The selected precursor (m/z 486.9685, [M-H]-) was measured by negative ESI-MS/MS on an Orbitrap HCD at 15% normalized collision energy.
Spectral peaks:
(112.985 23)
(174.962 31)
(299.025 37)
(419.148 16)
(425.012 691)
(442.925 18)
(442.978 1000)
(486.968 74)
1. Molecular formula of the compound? C19H15Cl3N2O5S
2. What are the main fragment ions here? 442.978 C18H14Cl3N2O3S-; 174.962 C6H4ClO2S-
3. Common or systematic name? Vonafexor
4. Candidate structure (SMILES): O=C(O)c1cc2c(Cl)c(N3CCN(S(=O)(=O)c4c(Cl)cccc4Cl)CC3)ccc2o1
